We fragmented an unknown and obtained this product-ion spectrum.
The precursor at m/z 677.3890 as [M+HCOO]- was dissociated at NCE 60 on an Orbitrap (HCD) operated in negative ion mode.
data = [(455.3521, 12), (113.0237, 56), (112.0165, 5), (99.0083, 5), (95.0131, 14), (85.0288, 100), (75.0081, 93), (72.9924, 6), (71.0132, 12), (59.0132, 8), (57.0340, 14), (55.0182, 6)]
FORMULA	C36H56O9
SMILES	CC1(C)CCC2(C(=O)O)CCC3(C)C(=CCC4C5(C)CCC(OC6OC(C(=O)O)C(O)C(O)C6O)C(C)(C)C5CCC43C)C2C1
NAME	Calenduloside E
